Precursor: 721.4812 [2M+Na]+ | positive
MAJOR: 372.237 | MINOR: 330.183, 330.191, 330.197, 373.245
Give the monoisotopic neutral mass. 349.2478
What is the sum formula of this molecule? C18H31N5O2
Which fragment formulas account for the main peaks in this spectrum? 372.237 C18H31N5NaO2+
Any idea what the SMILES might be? CCN(CC)C(=O)CN1CCCN(C(=O)c2ccnn2C(C)C)CC1
MS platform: Bruker timsTOF Pro 2
Which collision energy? 20/40/60 eV combined
